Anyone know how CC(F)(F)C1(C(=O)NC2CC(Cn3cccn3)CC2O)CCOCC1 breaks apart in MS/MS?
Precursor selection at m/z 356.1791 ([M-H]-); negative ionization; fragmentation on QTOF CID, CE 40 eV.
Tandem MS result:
strong (>30%): 206.0934 152.0719 138.0565
medium (5-30%): 336.1709 316.1653 204.1128 67.0302
weak (<5%): 178.0969
CCS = 190.1
